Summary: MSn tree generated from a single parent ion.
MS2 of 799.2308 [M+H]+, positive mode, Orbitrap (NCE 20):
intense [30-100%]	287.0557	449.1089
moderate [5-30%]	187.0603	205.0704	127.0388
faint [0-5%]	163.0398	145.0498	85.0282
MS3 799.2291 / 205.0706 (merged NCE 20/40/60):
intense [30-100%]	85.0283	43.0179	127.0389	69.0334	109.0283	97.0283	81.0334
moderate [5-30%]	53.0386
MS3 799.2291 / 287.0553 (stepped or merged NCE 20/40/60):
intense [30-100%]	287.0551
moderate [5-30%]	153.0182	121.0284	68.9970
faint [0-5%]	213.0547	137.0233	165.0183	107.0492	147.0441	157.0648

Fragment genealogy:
C35H43O21+, minus C27H30O15 gives C8H13O6+
C35H43O21+, minus C20H32O15 gives C15H11O6+
{"formula": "C35H42O21", "smiles": "c1(=O)c(OC2OC(COC(C)=O)C(O)C(O)C2OC2OC(C)C(O)C(O)C2O)c(-c2ccc(O)cc2)oc2cc(OC3OC(CO)C(O)C(O)C3O)cc(O)c12"}
